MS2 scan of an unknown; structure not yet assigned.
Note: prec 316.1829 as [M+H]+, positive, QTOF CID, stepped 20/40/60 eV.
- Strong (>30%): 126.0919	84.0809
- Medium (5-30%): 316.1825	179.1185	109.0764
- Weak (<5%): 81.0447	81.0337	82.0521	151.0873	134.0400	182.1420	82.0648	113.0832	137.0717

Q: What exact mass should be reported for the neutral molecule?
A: 315.1747
Q: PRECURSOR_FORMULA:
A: C18H23FN3O+
Q: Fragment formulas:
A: 179.1185 C10H15N2O+, 126.0919 C7H12NO+, 84.0809 C5H10N+
Q: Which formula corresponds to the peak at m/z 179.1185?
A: C10H15N2O+
Q: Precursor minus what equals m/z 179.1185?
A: C8H8FN
Q: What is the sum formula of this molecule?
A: C18H22FN3O
Q: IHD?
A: 9
Q: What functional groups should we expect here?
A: amide; tertiary amine; nitrile; benzene ring; pyrrolidine; aryl fluoride
Q: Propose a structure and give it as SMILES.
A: CC(=O)N(CC1CCCN1Cc1ccc(C#N)cc1F)C1CC1
